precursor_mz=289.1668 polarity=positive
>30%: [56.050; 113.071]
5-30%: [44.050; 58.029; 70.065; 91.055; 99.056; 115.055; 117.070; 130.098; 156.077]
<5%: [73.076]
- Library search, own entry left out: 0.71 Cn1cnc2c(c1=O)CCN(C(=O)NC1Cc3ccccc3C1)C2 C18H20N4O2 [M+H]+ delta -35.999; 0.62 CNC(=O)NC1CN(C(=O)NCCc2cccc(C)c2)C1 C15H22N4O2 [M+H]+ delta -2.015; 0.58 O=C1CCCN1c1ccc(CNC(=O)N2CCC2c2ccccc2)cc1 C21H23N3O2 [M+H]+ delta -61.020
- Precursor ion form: [M+H]+
- Provide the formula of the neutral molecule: C15H20N4O2
- Identify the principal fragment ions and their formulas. 117.070 C9H9+, 113.071 C5H9N2O+, 91.055 C7H7+, 58.029 C2H4NO+, 56.050 C3H6N+
- Any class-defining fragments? 91.055 = benzyl/tropylium
- Structure, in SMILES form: CNC(=O)NC1CN(C(=O)NC2CC2c2ccccc2)C1
- Which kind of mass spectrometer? Orbitrap ID-X
- Which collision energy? 60% (normalized)
